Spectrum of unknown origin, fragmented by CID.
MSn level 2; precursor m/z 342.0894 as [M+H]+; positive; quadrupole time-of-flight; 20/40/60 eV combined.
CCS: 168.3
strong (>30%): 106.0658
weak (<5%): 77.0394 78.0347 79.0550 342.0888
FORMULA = C15H14F3N3OS
SMILES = n1ccc(CCN(C)C(=O)c2cccnc2SC(F)(F)F)cc1
